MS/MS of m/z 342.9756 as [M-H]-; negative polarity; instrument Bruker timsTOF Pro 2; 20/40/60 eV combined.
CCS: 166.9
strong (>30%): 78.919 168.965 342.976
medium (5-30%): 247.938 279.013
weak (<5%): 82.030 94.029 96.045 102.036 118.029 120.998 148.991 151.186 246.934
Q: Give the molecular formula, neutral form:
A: C12H13BrN2O3S
Q: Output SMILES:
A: Cc1conc1CS(=O)(=O)NCc1ccccc1Br
